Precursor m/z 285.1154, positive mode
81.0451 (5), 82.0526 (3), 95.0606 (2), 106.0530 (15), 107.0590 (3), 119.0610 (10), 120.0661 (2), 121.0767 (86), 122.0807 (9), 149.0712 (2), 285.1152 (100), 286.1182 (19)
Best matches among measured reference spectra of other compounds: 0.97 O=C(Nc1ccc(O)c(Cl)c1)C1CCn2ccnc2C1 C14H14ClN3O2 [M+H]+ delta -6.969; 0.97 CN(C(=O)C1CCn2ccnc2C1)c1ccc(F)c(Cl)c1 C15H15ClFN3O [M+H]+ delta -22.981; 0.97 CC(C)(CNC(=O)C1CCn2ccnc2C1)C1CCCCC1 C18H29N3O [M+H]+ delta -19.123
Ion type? [M+H]+
Neutral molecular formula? C15H13FN4O
Annotate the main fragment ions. 106.0530 C6H6N2+; 81.0451 C4H5N2+
What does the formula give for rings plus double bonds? 11
Write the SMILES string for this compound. N#Cc1cc(NC(=O)C2CCn3ccnc3C2)ccc1F
Instrument: Bruker timsTOF Pro 2
Collision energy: stepped 20/40/60 eV
Collision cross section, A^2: 171.9
